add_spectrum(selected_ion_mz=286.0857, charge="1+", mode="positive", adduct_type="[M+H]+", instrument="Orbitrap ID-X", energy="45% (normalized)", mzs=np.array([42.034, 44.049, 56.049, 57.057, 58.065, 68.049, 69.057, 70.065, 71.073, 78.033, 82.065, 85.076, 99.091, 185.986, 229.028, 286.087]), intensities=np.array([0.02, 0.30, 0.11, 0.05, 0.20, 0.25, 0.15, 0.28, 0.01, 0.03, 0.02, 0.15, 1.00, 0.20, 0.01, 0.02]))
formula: C11H15N3O4S
smiles: O=S(=O)(c1ccccc1[N+](=O)[O-])N1CCCNCC1
